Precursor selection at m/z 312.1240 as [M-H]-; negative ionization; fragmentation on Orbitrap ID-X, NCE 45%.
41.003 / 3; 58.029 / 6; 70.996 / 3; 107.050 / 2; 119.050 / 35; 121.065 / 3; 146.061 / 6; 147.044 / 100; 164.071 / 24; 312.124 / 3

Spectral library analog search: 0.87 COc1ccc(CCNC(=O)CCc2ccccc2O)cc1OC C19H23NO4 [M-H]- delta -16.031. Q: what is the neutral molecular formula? C18H19NO4. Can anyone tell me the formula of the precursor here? C18H18NO4-. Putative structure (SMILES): O=C(NCCc1ccc2c(c1)OCO2)c1ccccc1CCO.
